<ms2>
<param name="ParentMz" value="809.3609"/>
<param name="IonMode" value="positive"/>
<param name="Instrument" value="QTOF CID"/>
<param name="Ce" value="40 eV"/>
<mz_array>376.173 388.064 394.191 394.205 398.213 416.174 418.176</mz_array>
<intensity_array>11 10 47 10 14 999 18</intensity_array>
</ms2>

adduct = [2M+Na]+
formula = C23H24FN3O2
precursor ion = C46H48F2N6NaO4+
fragments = 416.174 C23H24FN3NaO2+
